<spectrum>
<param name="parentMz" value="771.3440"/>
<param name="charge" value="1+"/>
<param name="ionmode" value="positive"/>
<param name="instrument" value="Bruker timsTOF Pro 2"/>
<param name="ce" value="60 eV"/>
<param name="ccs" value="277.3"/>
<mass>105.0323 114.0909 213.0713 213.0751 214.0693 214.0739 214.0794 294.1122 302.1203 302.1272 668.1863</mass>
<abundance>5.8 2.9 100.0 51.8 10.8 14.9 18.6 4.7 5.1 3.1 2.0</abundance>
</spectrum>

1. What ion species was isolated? [2M+H]+
2. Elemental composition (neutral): C22H24FNO4
3. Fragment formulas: 294.1122 C18H16NO3+; 213.0713 C14H10FO+; 105.0323 C7H5O+
4. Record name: 3-(1-{3-fluoro-4'-methyl-[1,1'-biphenyl]-4-yl}-N-(oxan-4-yl)formamido)propanoic acid
5. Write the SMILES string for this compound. Cc1ccc(-c2ccc(C(=O)N(CCC(=O)O)C3CCOCC3)c(F)c2)cc1
